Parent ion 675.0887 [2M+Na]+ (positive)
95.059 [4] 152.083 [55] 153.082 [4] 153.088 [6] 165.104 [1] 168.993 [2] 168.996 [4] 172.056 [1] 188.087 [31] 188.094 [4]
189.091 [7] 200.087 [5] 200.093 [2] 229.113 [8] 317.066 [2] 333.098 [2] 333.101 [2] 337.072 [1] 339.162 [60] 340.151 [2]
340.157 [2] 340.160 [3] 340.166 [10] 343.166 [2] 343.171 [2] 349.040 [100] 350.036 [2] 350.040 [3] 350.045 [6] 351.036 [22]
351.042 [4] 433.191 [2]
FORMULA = C14H15ClN2O3S
FRAGMENTS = 168.996 C7H5O3S+
GROUPS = methoxy, sulfonamide, benzene ring, pyridine, aryl chloride
SMILES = c1(S(=O)(=O)NCc2ccccn2)cc(Cl)c(C)cc1OC
INSTRUMENT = Bruker timsTOF Pro 2
COLLISION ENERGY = 20/40/60 eV combined
CCS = 255.6
